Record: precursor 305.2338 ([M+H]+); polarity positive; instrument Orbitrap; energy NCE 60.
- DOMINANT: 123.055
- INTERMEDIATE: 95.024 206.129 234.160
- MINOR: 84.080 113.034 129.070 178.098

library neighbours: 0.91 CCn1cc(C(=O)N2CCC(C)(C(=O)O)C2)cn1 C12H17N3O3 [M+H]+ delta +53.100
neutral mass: 304.2263
candidate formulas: C17H28N4O (+0.7 ppm), C17H36S2 (+2.2 ppm), C14H29FN4O2 (-3.1 ppm), C15H33N2O2P (-4.7 ppm)
formula: C17H28N4O
diagnostic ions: 84.080 = tetrahydropyridinium (piperidine type)
rdbe: 6
smiles: CCn1nccc1C(=O)N1CCCCC1CCN1CCCC1
name: 1-(1-ETHYL-1H-PYRAZOLE-5-CARBONYL)-2-[2-(PYRROLIDIN-1-YL)ETHYL]PIPERIDINE
